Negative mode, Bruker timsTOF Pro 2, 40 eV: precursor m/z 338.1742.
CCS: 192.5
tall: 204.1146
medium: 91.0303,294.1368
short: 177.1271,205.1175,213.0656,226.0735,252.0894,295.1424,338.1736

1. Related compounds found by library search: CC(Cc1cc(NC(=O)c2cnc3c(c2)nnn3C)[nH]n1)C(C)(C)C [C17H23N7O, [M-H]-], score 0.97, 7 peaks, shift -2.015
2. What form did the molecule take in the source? [M-H]-
3. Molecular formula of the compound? C17H21N7O
4. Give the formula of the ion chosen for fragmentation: C17H20N7O-
5. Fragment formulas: 204.1146 C11H14N3O-; 91.0303 C5H3N2-
6. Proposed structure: Cn1nnc2cc(C(=O)Nc3cc(C4CCCCCC4)[nH]n3)cnc21
